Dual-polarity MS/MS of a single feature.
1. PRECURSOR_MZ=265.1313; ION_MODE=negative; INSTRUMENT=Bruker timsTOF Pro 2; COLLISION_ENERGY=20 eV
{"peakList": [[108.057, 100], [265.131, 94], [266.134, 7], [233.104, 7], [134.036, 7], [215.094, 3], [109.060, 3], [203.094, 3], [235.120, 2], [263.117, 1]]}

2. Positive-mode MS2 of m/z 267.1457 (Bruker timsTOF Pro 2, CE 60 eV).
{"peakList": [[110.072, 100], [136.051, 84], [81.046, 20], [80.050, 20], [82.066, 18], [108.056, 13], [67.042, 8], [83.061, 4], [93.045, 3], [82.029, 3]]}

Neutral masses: 266.1386 from 265.1313 as [M-H]-, 266.1384 from 267.1457 as [M+H]+.
MolecularFormula:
C12H18N4O3
For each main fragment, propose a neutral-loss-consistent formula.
from the [M+H]+ precursor, 136.051 C6H6N3O+, 110.072 C5H8N3+, 82.066 C5H8N+, 81.046 C4H5N2+, 80.050 C5H6N+
Write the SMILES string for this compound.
COC1CC(CO)N(C(=O)Nc2ccnnc2C)C1
